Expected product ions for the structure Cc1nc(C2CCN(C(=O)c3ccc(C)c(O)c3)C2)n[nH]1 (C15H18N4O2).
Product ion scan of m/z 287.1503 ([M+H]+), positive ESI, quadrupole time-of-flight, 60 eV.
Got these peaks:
Big peaks (above 30% of base peak):
77.0394 [C6H5+], 107.0499 [C7H7O+], 79.0551 [C6H7+]
Mid-size peaks (5-30%):
135.0462
Ion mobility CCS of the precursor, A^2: 169.7
